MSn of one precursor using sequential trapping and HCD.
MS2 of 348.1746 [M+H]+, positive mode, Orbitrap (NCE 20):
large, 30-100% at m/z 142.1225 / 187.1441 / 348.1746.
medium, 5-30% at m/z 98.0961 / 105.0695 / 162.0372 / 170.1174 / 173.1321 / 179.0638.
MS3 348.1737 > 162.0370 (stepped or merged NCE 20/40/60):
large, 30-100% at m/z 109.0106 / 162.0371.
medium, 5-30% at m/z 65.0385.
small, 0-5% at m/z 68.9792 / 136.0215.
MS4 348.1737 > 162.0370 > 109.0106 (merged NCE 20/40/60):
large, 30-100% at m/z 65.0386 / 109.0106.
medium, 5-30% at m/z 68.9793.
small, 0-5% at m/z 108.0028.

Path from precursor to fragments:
C18H26N3O2S+ -(C9H18N2O2)-> C9H8NS+ -(C3H3N)-> C6H5S+
formula	C18H25N3O2S
smiles	O=C(CN1CCCCC1CCO)NCCc1nc2ccccc2s1
